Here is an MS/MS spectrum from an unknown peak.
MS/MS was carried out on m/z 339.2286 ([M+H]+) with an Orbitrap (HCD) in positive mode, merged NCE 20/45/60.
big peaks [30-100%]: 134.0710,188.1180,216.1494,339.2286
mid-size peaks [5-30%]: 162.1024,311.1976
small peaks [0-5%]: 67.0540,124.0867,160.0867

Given [M+H]+, one obtains M = 339.2286 - 1.0073 = 338.2213 Da.
Formula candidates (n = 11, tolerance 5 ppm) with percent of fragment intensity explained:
C19H26N6 -1.7 ppm, 100%
C21H29F3 -2.4 ppm, 7%
C16H35O5P -2.6 ppm, 5%
m/z 188.1180 fits C11H14N3+ from C19H26N6 but has no sub-formula in C21H29F3.
Fragment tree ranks C19H26N6 first (-1.7 ppm, RDBE 10).
The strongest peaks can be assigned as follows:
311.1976 C17H23N6+, loss of ethylene (C2H4)
216.1494 C13H18N3+, loss of C6H9N3
188.1180 C11H14N3+, loss of C8H13N3
162.1024 C9H12N3+, loss of C10H15N3
134.0710 C7H8N3+, loss of C12H19N3
Explained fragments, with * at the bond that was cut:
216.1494 *C1CCCN(c2cc(C3CCC3)ncn2)C1
134.0710 *C(*)N(C)c1ncc(C)cn1
Confirmed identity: N-[1-(6-cyclobutylpyrimidin-4-yl)piperidin-3-yl]-N,5-dimethylpyrimidin-2-amine, C19H26N6, Cc1cnc(N(C)C2CCCN(c3cc(C4CCC4)ncn3)C2)nc1
